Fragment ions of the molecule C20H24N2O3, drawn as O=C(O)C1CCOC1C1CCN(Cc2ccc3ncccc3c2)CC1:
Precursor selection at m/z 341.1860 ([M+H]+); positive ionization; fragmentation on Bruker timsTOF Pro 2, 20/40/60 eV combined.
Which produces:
115.0552 10 C9H7+
116.0519 5 C8H6N+
141.0583 10 C10H7N+
142.0661 100 C10H8N+
144.0803 4 C10H10N+
198.1133 3 C10H16NO3+
341.1868 53 C20H25N2O3+
CCS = 183.1
